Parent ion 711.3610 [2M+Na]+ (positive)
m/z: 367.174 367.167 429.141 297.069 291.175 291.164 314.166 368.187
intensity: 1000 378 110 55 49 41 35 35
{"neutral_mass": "344.1848", "formula": "C18H24N4O3", "fragments": "367.174 C18H24N4NaO3+", "instrument": "Bruker timsTOF Pro 2", "collision_energy": "60 eV", "ccs": "246.3"}
